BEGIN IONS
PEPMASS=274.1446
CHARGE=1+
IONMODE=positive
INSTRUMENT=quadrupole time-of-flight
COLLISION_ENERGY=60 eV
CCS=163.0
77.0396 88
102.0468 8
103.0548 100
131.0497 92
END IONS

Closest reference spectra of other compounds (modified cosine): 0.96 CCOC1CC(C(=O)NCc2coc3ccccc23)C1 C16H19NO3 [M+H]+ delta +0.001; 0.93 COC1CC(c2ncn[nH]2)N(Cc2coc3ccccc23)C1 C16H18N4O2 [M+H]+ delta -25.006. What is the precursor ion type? [M+H]+. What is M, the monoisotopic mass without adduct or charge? 273.1365. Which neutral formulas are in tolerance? C13H20FNO4 (-1.1 ppm), C16H19NO3 (+3.0 ppm), C11H19F4NO2 (+7.8 ppm), C13H23NO3S (-9.3 ppm); 14 CHNOPSFCl formulas within 10 ppm. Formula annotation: C16H19NO3. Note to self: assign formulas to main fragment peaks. 131.0497 C9H7O+, 103.0548 C8H7+, 102.0468 C8H6+, 77.0396 C6H5+. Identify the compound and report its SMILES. CC1CN(Cc2coc3ccccc23)CC1(C)C(=O)O.
